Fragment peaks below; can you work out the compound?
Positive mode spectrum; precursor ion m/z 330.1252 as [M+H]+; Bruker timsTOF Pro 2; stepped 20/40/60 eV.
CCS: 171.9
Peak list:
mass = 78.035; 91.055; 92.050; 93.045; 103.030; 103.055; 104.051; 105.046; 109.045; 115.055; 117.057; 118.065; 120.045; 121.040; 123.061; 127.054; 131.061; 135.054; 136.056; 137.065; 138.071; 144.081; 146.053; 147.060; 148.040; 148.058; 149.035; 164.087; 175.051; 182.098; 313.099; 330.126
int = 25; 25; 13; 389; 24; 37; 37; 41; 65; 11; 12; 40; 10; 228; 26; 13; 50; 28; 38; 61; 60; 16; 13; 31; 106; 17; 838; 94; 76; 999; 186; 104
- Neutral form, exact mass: 329.1176
- Parent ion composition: C17H17FN3O3+
- Key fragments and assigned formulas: 313.099 C17H14FN2O3+; 182.098 C10H13FNO+; 93.045 C5H5N2+
- Peak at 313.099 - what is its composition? C17H14FN2O3+
- Observed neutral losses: H3N (ammonia) to 313.099
- Is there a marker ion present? 109.045 = fluorobenzyl
- Top-ranked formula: C17H16FN3O3
- Number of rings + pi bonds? 11
- Substructures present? amide; benzene ring; pyridine; morpholine; aryl fluoride
- Proposed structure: NC(=O)c1ncccc1C(=O)N1CCOC(c2ccccc2F)C1
